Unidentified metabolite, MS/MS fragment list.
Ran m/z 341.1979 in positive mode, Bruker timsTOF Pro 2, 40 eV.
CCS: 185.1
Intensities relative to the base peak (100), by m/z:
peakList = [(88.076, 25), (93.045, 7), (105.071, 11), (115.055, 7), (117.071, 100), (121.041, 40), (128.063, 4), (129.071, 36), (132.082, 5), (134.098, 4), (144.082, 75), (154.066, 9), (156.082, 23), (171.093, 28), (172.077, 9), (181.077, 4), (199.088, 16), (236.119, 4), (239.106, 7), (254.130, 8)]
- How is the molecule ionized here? [M+H]+
- Exact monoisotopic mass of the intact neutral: 340.1899
- Precursor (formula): C19H25N4O2+
- Label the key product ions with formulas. 171.093 C11H11N2+; 144.082 C10H10N+; 129.071 C10H9+; 121.041 C6H5N2O+; 117.071 C9H9+
- Give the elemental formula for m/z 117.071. C9H9+
- For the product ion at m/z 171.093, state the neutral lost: C8H14N2O2
- Elemental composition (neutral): C19H24N4O2
- DBE: 10
- Present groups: tertiary amine, nitrile, benzene ring, morpholine
- Resolved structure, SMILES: CCc1nc(C#N)c(NCC(c2ccc(C)cc2)N2CCOCC2)o1
